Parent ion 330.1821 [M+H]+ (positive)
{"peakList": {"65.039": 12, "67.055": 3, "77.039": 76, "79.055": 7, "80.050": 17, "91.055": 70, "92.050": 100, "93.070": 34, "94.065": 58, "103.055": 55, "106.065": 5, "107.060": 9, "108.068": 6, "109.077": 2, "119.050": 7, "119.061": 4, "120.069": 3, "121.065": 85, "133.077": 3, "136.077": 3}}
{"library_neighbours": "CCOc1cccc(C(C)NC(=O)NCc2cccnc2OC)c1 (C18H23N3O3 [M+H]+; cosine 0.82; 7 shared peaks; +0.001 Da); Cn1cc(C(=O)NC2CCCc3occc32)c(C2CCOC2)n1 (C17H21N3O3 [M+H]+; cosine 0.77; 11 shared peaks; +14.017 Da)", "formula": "C18H23N3O3", "precursor_ion": "C18H24N3O3+", "fragments": "121.065 C8H9O+; 94.065 C6H8N+; 92.050 C6H6N+; 91.055 C7H7+; 77.039 C6H5+", "groups": "methoxy; urea; pyridine; furan", "smiles": "COCCN(Cc1cccnc1)C(=O)NC1CCCc2occc21", "instrument": "Bruker timsTOF Pro 2", "collision_energy": "60 eV", "ccs": "183.1"}
